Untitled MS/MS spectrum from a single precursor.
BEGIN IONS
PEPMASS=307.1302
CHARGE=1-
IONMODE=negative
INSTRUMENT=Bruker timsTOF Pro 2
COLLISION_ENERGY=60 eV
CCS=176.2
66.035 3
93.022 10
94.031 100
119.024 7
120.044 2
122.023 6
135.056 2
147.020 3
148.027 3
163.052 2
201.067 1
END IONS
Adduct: [M-H]-
Neutral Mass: 308.1372
Precursor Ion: C15H19N2O5-
Fragments: 122.023 C6H4NO2-; 119.024 C6H3N2O-; 94.031 C5H4NO-; 93.022 C5H3NO-; 66.035 C4H4N-
Formula: C15H20N2O5
Rdbe: 7
Groups: carboxylic acid, amide, pyridine
Name: 3-ethoxy-2,2-dimethyl-1-(2-oxo-1,2-dihydropyridine-4-amido)cyclobutane-1-carboxylic acid
Smiles: CCOC1CC(NC(=O)c2cc[nH]c(=O)c2)(C(=O)O)C1(C)C
